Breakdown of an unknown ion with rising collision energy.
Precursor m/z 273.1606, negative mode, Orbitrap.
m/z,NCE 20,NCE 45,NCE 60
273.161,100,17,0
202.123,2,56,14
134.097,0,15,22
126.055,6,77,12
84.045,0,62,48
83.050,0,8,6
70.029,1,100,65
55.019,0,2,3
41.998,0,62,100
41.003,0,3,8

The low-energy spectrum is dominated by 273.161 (C16H21N2O2-), the high-energy spectrum by 41.998 (CNO-).
So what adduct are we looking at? [M-H]-. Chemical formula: C16H22N2O2. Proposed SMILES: CCc1cc(NC(=O)C2(C)CCC(=O)NC2)ccc1C.
